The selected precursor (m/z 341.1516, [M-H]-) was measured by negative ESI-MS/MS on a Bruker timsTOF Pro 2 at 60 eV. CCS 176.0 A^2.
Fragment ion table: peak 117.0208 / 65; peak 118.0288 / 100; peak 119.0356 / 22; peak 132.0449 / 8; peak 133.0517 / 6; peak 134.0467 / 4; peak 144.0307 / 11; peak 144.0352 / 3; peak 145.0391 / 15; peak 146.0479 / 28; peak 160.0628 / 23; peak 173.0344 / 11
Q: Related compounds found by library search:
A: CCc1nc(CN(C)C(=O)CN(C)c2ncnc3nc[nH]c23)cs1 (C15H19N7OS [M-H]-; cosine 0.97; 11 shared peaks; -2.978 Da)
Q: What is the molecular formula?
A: C17H19FN6O
Q: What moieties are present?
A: amide; benzene ring; imidazole; pyrimidine; aryl fluoride
Q: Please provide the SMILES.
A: CN(CCc1ccc(F)cc1)C(=O)CN(C)c1ncnc2nc[nH]c12
Q: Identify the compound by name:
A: N-[2-(4-fluorophenyl)ethyl]-N-methyl-2-[methyl(7H-purin-6-yl)amino]acetamide
